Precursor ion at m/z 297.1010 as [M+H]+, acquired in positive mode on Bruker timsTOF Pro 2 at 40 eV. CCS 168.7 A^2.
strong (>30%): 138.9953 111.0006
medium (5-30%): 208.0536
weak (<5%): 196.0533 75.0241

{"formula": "C14H17ClN2O3", "smiles": "O=C(O)CN1CCCN(C(=O)c2cccc(Cl)c2)CC1"}
